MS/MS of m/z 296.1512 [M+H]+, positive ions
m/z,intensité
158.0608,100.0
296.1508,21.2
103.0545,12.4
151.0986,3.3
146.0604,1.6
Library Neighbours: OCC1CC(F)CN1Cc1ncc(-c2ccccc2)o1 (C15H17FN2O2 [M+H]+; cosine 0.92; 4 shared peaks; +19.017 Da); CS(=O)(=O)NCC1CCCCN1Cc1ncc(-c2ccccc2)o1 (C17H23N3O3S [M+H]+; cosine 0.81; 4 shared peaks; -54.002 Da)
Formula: C16H17N5O
Fragments: 158.0608 C10H8NO+, 151.0986 C7H11N4+
Smiles: c1ccc(-c2cnc(CNC3CCc4ncnn4C3)o2)cc1
Instrument: Bruker timsTOF Pro 2
Collision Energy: 20 eV
Ccs: 174.4
